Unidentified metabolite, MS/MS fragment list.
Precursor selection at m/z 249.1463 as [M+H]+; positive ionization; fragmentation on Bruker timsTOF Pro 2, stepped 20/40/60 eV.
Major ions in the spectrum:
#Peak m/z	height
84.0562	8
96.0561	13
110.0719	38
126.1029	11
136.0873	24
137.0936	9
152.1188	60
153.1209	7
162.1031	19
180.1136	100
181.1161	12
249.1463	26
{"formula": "C11H16N6O", "smiles": "C(C)(C(=O)Nc1cc(C(C)C)n[nH]1)n1cncn1"}
